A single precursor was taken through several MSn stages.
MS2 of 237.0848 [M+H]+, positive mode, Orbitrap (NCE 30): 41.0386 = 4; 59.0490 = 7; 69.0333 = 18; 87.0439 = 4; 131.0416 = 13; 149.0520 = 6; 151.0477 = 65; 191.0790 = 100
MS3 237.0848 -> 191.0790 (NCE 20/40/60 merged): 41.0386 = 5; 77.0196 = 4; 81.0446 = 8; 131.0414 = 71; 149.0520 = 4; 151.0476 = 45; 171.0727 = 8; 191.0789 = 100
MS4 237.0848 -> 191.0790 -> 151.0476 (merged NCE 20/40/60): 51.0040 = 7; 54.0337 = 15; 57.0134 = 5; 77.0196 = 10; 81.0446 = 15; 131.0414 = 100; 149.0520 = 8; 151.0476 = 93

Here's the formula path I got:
C9H12F3N2O2+ -(CH2O2)-> C8H10F3N2+ -(C3H4)-> C5H6F3N2+
Neutral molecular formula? C9H11F3N2O2. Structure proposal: Cc1cn(C(C)(C)C(=O)O)nc1C(F)(F)F.
